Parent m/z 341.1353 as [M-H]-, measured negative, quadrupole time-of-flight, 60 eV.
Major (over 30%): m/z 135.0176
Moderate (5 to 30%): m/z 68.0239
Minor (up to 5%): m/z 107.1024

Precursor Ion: C14H16F3N6O-
Fragments: 135.0176 C4H2F3N2-, 68.0239 C2H2N3-
Formula: C14H17F3N6O
Rdbe: 8
Groups: amide; pyrazole; trifluoromethyl
Smiles: N(C(=O)c1cc(C(F)(F)F)nn1C1CC1)C(C)C(C)n1cncn1
